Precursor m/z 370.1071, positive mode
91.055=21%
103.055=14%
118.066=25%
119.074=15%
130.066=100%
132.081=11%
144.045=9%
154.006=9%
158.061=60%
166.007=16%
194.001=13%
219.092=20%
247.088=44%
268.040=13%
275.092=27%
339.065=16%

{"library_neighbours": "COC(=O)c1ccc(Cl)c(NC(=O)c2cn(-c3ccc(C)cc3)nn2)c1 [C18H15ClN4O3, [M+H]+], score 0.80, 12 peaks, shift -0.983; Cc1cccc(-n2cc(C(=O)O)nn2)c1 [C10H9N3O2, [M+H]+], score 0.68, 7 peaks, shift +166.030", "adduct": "[M+H]+", "candidate_formulas": "C10H22F2NO9P (-0.5 ppm), C18H16ClN5O2 (+1.5 ppm), C20H16FNO5 (-3.9 ppm), C24H13F2NO (+8.9 ppm); 120 CHNOPSFCl formulas within 10 ppm", "formula": "C18H16ClN5O2", "smiles": "CNC(=O)c1ccc(Cl)c(NC(=O)c2cn(-c3cccc(C)c3)nn2)c1", "instrument": "Bruker timsTOF Pro 2", "collision_energy": "40 eV", "ccs": "198.1"}
